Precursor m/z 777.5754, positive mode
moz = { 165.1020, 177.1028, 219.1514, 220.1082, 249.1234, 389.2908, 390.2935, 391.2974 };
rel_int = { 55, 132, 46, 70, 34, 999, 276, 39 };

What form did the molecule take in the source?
[2M+H]+
Molecular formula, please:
C22H36N4O2
Annotate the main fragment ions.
389.2908 C22H37N4O2+, 220.1082 C11H14N3O2+, 177.1028 C10H13N2O+
Deduced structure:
CC1CCC(C(C)C)C(CNC(=O)NCc2ccc(N3CCOCC3)nc2)C1
What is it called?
3-{[5-methyl-2-(propan-2-yl)cyclohexyl]methyl}-1-{[6-(morpholin-4-yl)pyridin-3-yl]methyl}urea
MS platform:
Bruker timsTOF Pro 2
Which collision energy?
60 eV
Collision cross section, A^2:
285.4
